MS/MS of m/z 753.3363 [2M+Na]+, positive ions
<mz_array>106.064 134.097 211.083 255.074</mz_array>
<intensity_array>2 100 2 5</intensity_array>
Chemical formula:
C21H23N3O3
Which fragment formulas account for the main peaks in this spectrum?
255.074 C12H12N2NaO3+; 134.097 C9H12N+
Proposed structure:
COc1cccc(-c2nc(C(=O)OCCCc3cccc(C)n3)c(C)[nH]2)c1
Which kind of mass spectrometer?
Bruker timsTOF Pro 2
CE:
60 eV
CCS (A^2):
262.8
